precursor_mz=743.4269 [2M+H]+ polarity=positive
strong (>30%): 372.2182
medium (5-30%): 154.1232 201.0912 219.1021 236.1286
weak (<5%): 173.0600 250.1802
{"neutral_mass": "371.2097", "formula": "C22H29NO4", "precursor_ion": "C44H59N2O8+", "groups": "amide, benzene ring", "smiles": "O=C(CC1CC2CCC1C2)NCC1(c2ccc3c(c2)OCO3)CCOCC1", "instrument": "Bruker timsTOF Pro 2", "collision_energy": "stepped 20/40/60 eV", "ccs": "282.0"}
